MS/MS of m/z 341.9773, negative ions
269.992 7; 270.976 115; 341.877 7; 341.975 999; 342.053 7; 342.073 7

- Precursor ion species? [M-H]-
- Monoisotopic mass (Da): 342.9844
- Give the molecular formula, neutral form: C16H10BrNO3
- Structure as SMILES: O=C1NC(=O)C(c2ccc(-c3ccc(Br)cc3)cc2)=C1O
- Which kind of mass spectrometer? Orbitrap ID-X
- CE: NCE 20%
